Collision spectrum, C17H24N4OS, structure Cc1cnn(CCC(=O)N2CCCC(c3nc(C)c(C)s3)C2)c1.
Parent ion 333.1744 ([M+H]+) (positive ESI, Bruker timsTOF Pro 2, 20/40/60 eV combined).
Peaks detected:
251.1218 (999), 137.0712 (918), 180.0845 (766), 83.0606 (448), 165.0608 (183), 333.1750 (152), 168.0845 (104), 164.0533 (86), 197.1111 (78), 140.0532 (74), 253.1184 (68), 126.0375 (66), 114.0374 (54), 182.0809 (42), 84.0808 (41), 127.0442 (36)
Collision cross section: 169.9
